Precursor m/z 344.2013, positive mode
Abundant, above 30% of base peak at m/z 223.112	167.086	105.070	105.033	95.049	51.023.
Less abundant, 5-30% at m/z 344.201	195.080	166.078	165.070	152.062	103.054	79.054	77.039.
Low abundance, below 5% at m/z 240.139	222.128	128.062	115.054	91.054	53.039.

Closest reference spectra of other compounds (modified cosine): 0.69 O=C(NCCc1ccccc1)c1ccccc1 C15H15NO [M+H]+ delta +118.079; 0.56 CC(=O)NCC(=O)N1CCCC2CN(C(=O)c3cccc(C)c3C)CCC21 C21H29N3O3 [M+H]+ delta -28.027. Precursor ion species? [M+H]+. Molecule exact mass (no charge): 343.1936. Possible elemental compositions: C16H27ClFN5 (+0.4 ppm), C24H25NO (+1.2 ppm), C21H26FNO2 (-2.1 ppm), C12H28F2N5O2P (-2.5 ppm), C16H29N3O3S (+3.1 ppm); 19 CHNOPSFCl formulas within 5 ppm. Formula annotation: C24H25NO. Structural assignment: CC(c1ccccc1)N1CCC1C(O)(c1ccccc1)c1ccccc1. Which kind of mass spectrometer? Orbitrap ID-X, MSn scans merged into one pseudo-MS2. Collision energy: stepped or merged NCE 20/30/40/60.
